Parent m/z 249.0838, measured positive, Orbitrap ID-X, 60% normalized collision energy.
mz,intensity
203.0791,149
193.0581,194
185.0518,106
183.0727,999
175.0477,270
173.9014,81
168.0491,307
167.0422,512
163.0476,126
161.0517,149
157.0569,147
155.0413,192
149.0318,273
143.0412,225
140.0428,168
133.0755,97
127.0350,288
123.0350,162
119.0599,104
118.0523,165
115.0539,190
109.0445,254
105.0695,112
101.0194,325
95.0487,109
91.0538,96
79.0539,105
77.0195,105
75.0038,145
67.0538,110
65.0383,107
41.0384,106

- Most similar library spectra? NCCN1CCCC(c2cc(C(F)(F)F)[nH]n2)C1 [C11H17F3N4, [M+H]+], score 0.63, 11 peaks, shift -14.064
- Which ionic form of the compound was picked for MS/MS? [M+H]+
- Neutral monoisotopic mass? 248.0773
- State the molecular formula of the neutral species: C10H11F3N2O2
- Assigned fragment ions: 183.0727 C9H9F2N2+, 168.0491 C8H6F2N2+, 167.0422 C5H6F3N2O+
- Groups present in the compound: carboxylic acid; pyrazole; trifluoromethyl
- Report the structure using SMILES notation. C1CC1c1cc(C(F)(F)F)nn1C(C)C(=O)O
